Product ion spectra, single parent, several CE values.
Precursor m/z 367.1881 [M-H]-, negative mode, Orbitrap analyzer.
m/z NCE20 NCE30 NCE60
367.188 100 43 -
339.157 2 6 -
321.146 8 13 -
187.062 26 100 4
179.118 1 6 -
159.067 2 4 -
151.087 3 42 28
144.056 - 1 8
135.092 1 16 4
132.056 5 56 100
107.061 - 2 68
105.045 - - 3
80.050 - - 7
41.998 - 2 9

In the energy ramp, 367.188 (C19H23N6O2-) starts as the base peak and 132.056 (C7H6N3-) ends as it.
FRAGMENTS: 321.146 C17H17N6O-; 187.062 C9H7N4O-; 151.087 C8H11N2O-; 135.092 C8H11N2-; 132.056 C7H6N3-; 107.061 C6H7N2-
FORMULA: C19H24N6O2
SMILES: CCn1nc2c(c1C(=O)NCc1nnc3ccc(C)cn13)CC(C)OC2C
